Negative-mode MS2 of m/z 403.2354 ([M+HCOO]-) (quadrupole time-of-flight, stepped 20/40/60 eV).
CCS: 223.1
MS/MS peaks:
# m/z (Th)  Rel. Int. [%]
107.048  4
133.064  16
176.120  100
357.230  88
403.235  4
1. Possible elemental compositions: C11H32FN8O2P (+0.6 ppm), C20H30N4O2 (+0.9 ppm), C13H27FN10O (+5.2 ppm); 24 CHNOPSFCl formulas within 10 ppm
2. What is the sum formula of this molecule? C20H30N4O2
3. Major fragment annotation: 357.230 C20H29N4O2-, 176.120 C10H14N3-, 133.064 C9H9O-
4. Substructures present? urea; pyridine; piperidine
5. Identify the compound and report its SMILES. O=C(NCC1CCOC2(CCC2)C1)Nc1ccc(N2CCCCC2)nc1
